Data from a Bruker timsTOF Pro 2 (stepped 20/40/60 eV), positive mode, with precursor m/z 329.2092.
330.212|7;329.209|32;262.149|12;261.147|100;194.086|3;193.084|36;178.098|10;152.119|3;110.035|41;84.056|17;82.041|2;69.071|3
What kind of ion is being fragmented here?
[M+H]+
Possible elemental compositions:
C17H24N6O (+2.3 ppm), C16H29ClN4O (-3.2 ppm), C18H29FO4 (-9.3 ppm); 25 CHNOPSFCl formulas within 10 ppm
Based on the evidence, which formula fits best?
C17H24N6O
Which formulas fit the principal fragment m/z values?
261.147 C12H17N6O+, 193.084 C7H9N6O+, 178.098 C9H12N3O+, 110.035 C4H4N3O+, 84.056 C3H6N3+
Structure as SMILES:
CC(C1CC1)n1cc(NC(=O)Nc2cnn(C3CCCC3)c2)cn1
Compound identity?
1-(1-cyclopentyl-1H-pyrazol-4-yl)-3-[1-(1-cyclopropylethyl)-1H-pyrazol-4-yl]urea
